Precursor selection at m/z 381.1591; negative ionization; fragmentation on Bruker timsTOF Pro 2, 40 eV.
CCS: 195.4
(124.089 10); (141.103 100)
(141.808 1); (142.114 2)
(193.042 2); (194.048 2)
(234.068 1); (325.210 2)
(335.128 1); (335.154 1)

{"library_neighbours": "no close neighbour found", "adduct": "[M+HCOO]-", "candidate_formulas": "C9H21FN10OS (+1.3 ppm), C16H24N4O2S (-3.3 ppm), C13H26Cl2N6 (+3.9 ppm), C19H20N4O2 (+6.8 ppm), C11H19F3N8O (-7.4 ppm); 42 CHNOPSFCl formulas within 10 ppm", "formula": "C16H24N4O2S", "fragments": "141.103 C7H13N2O-; 124.089 C6H10N3-", "smiles": "CC(NC(=O)N1CCCC(CC(N)=O)C1)c1csc(C2CC2)n1"}
